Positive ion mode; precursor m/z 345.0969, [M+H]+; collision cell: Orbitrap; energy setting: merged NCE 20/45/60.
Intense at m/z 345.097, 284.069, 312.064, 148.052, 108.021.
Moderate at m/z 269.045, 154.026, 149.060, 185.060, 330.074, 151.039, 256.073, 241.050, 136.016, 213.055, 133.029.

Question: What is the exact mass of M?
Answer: 344.0896
Question: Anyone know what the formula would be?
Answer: C18H16O7
Question: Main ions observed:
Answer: 312.064 C17H12O6+; 284.069 C16H12O5+; 269.045 C15H9O5+; 148.052 C9H8O2+; 108.021 C6H4O2+
Question: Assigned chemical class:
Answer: Phenylpropanoids and polyketides > Flavonoids > O-methylated flavonoids
Question: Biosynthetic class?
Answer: Shikimates and Phenylpropanoids > Flavonoids
Question: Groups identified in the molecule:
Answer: phenol, methoxy, benzene ring
Question: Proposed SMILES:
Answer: COc1ccc(-c2cc(=O)c3c(O)c(OC)c(OC)cc3o2)cc1O
Question: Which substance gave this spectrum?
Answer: Eupatorin
